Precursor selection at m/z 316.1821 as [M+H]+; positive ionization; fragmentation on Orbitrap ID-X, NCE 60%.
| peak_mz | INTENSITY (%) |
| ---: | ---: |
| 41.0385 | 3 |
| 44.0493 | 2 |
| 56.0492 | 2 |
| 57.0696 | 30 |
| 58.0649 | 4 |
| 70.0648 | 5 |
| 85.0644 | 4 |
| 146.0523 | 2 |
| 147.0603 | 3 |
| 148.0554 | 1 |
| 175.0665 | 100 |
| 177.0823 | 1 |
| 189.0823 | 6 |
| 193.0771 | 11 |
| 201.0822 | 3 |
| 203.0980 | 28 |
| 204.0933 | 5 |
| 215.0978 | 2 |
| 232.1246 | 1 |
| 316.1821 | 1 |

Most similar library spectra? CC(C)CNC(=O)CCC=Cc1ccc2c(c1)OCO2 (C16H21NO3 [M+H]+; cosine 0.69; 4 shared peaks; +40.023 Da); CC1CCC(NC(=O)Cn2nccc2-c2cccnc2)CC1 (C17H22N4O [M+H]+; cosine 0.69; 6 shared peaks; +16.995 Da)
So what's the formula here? C18H22FN3O
Note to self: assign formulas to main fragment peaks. 204.0933 C11H11FN3+, 203.0980 C12H12FN2+, 189.0823 C11H10FN2+, 175.0665 C10H8FN2+, 85.0644 C5H9O+, 70.0648 C4H8N+, 58.0649 C3H8N+, 57.0696 C4H9+
What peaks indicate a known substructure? 57.0696 = butyl cation
Common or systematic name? 1-[2-(4-FLUOROPHENYL)-4H,5H,6H,7H,8H-PYRAZOLO[1,5-A][1,4]DIAZEPIN-5-YL]PENTAN-1-ONE
Tentative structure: c1cc(-c2cc3n(n2)CCCN(C(=O)CCCC)C3)ccc1F
